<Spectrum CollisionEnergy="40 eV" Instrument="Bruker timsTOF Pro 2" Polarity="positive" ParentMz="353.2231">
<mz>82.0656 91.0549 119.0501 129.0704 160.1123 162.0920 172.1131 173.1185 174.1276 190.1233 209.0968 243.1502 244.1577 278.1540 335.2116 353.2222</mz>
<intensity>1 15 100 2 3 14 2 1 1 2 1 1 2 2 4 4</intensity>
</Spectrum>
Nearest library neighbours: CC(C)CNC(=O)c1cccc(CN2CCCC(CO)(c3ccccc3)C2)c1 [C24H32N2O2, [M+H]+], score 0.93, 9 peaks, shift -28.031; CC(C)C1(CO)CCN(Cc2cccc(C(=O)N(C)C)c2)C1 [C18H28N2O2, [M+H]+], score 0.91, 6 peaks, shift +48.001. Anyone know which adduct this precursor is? [M+H]+. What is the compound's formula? C22H28N2O2. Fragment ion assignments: 335.2116 C22H27N2O+, 162.0920 C10H12NO+, 119.0501 C8H7O+, 91.0549 C7H7+. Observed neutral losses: H2O (water) to 335.2116. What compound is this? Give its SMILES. CN(C)C(=O)c1cccc(CN2CCCC(CO)(c3ccccc3)C2)c1. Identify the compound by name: 3-{[3-(hydroxymethyl)-3-phenylpiperidin-1-yl]methyl}-N,N-dimethylbenzamide.
